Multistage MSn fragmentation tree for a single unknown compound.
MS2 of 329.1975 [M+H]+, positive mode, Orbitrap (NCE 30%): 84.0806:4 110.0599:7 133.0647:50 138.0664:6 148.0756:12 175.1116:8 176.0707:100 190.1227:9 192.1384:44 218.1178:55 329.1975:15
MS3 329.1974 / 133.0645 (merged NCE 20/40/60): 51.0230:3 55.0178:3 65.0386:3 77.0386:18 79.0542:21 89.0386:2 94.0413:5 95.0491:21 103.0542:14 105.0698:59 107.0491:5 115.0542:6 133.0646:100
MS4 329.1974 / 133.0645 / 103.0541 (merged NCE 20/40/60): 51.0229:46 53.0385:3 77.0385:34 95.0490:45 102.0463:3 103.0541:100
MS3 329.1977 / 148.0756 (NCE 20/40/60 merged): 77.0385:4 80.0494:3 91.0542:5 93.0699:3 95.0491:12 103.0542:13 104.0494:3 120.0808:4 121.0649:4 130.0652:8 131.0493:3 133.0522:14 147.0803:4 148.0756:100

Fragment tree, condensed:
C18H25N4O2+, minus C9H16N4O gives C9H9O+, minus CH2O gives C8H7+
C18H25N4O2+, minus C9H15N3O gives C9H10NO+
What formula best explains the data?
C18H24N4O2
Resolved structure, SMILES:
CCCOc1ccc2c(c1)CCN(C(=O)Cc1cn(CC)nn1)C2
